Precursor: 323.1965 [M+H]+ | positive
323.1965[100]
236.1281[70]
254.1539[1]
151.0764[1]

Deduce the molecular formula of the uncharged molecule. C17H26N2O4
Major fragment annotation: 236.1281 C13H18NO3+
Best-matching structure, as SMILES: COc1ccc(CC(=O)NCCCN2CCOCC2)cc1OC
Which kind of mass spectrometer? Orbitrap ID-X
CE: NCE 20%
